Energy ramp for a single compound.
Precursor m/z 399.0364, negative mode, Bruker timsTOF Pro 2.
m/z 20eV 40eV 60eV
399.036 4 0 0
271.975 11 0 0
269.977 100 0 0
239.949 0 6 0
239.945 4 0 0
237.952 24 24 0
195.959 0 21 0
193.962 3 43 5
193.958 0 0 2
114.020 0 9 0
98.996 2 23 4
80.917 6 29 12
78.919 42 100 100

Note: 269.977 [C10H9BrNO3-] is the top peak at low CE, replaced by 78.919 [Br-] once the energy is high.
Adduct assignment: [M-H]-
Elemental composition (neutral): C19H17BrN2O3
Class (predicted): Benzenoids > Benzene and substituted derivatives
Deduced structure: COC(=O)C(Cc1c[nH]c2ccccc12)NC(=O)c1ccccc1Br
